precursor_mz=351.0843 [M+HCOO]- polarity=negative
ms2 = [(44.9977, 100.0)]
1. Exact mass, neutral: 306.0861
2. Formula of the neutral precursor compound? C15H18N2OS2
3. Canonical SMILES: O=C(NCc1cc(-c2ccsc2)cs1)NC1CCCC1
4. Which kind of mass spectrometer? Orbitrap ID-X
5. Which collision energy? 60% (normalized)
